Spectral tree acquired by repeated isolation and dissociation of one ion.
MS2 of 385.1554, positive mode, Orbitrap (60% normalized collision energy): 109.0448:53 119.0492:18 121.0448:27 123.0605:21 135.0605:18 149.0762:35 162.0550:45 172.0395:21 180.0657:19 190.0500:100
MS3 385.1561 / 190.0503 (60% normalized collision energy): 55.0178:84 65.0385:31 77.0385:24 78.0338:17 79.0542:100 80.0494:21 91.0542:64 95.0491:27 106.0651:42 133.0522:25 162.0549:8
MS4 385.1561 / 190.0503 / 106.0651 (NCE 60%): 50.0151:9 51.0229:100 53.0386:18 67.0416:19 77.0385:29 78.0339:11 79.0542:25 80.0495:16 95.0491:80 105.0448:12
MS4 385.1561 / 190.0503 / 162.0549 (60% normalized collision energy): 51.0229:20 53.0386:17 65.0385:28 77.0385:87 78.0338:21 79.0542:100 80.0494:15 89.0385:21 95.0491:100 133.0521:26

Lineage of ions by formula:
C21H22FN2O4+, minus C11H14FNO gives C10H8NO3+, minus C3O3 gives C7H8N+
C21H22FN2O4+, minus C11H14FNO gives C10H8NO3+, minus CO gives C9H8NO2+
adduct	[M+H]+
formula	C21H21FN2O4
smiles	CC1Oc2c(cccc2C(=O)NC2(c3ccc(F)cc3)CCOCC2)NC1=O
